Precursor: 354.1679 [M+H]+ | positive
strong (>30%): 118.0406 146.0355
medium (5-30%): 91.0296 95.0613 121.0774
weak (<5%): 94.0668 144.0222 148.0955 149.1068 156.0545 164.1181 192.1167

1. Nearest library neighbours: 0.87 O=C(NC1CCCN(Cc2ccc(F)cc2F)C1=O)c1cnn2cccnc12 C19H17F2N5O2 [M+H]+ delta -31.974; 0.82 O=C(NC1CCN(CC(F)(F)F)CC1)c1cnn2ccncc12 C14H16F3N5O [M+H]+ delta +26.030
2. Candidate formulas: C17H19N7O2 (+1.7 ppm), C17H27N3OS2 (+3.0 ppm), C14H23ClF3N5 (+3.4 ppm), C22H21F2NO (+4.3 ppm), C12H25FN5O4P (-6.2 ppm); 52 CHNOPSFCl formulas within 10 ppm
3. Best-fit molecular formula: C17H19N7O2
4. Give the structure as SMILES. O=C(N)c1cnn2c(C(=O)N3CCCCC3c3cnn(C)c3)ccnc12
5. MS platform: Bruker timsTOF Pro 2
6. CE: 60 eV
7. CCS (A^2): 212.3
